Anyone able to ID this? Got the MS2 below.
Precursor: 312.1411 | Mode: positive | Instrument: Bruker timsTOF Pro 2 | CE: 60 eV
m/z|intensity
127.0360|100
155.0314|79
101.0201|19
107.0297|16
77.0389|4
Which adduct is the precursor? [M+H]+. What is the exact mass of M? 311.1333. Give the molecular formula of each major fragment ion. 155.0314 C8H5F2O+; 127.0360 C7H5F2+; 107.0297 C7H4F+; 77.0389 C6H5+. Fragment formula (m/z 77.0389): C6H5+. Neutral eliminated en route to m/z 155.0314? C8H15NO2. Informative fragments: 77.0389 = phenyl. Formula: C16H19F2NO3. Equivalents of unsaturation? 7. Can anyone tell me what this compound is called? 3-[1-(2,3-difluoro-4-methylbenzoyl)piperidin-3-yl]propanoic acid. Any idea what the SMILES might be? Cc1ccc(C(=O)N2CCCC(CCC(=O)O)C2)c(F)c1F.
